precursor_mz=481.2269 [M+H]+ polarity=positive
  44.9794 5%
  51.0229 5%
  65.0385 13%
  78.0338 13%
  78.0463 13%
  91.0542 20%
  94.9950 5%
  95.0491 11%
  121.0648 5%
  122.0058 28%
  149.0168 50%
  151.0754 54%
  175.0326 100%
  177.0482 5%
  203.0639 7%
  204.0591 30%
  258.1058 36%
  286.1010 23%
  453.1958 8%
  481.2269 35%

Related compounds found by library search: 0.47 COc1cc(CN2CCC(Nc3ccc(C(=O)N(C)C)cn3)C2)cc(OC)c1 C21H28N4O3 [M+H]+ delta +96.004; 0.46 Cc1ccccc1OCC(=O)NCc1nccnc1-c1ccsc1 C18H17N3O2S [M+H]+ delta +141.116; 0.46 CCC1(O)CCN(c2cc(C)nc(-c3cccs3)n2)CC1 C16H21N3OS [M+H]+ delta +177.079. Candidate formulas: C26H32N4O3S (+0.2 ppm), C16H36ClF2N6O4P (+0.8 ppm), C16H33FN10O2S2 (-3.6 ppm), C14H36N6O10S (-3.6 ppm); 117 CHNOPSFCl formulas within 5 ppm. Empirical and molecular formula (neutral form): C26H32N4O3S. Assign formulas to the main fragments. 175.0326 C9H7N2S+, 151.0754 C9H11O2+, 149.0168 C7H5N2S+. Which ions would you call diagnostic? 91.0542 = benzyl/tropylium. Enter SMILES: COc1cc(CNC(=O)C2CCN(c3nc(C4CCC4)nc4csc(C)c34)CC2)cc(OC)c1. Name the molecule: 1-{2-CYCLOBUTYL-5-METHYLTHIENO[3,4-D]PYRIMIDIN-4-YL}-N-[(3,5-DIMETHOXYPHENYL)METHYL]PIPERIDINE-4-CARBOXAMIDE. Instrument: Orbitrap ID-X, MSn scans merged into one pseudo-MS2. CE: stepped or merged NCE 20/40/60.
